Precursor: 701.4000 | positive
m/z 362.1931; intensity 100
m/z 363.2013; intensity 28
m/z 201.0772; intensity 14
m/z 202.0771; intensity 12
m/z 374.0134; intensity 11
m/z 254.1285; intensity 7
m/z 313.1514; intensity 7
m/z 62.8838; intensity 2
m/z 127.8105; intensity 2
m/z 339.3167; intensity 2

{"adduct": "[2M+Na]+", "neutral_mass": "339.2059", "formula": "C19H25N5O", "fragments": "362.1931 C19H25N5NaO+, 201.0772 C10H9N4O+", "smiles": "Cc1ccccc1C1(CNC(=O)NC(C)c2nnc3n2CCC3)CC1", "instrument": "Bruker timsTOF Pro 2", "collision_energy": "20/40/60 eV combined", "ccs": "260.0"}
